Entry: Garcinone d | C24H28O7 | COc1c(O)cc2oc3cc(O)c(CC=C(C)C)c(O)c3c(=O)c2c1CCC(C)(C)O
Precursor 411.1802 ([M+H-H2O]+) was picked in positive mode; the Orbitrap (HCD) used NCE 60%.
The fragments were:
213.1135 9.9; 228.0420 8.6 <C13H8O4+>; 243.0658 19.6 <C14H11O4+>; 256.0365 16.5 <C14H8O5+>; 257.0430 9.2; 271.0610 52.4 <C15H11O5+>; 272.0688 22.9 <C15H12O5+>; 277.0862 8.4 <C18H13O3+>; 284.0325 100.0 <C15H8O6+>; 285.0406 16.2 <C15H9O6+>; 297.0409 32.5 <C16H9O6+>; 299.0562 72.9 <C16H11O6+>; 307.0611 23.2 <C18H11O5+>; 311.0561 10.5 <C17H11O6+>; 322.0842 13.7 <C19H14O5+>; 325.0720 15.5 <C18H13O6+>; 337.1081 11.1 <C20H17O5+>
